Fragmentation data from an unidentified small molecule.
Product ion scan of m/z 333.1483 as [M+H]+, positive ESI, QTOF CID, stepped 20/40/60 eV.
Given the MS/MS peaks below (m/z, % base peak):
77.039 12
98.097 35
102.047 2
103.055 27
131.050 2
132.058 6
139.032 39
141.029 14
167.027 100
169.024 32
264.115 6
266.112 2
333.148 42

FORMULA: C17H21ClN4O
NAME: 1-[(5-chloro-2,3-dihydro-1-benzofuran-7-yl)methyl]-4-[(1H-1,2,3-triazol-1-yl)methyl]piperidine
SMILES: Clc1cc2c(c(CN3CCC(Cn4ccnn4)CC3)c1)OCC2
